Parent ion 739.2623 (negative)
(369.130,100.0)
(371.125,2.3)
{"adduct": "[2M-H]-", "neutral_mass": "370.1351", "formula": "C20H22N2O3S", "instrument": "Bruker timsTOF Pro 2", "collision_energy": "stepped 20/40/60 eV", "ccs": "256.6"}
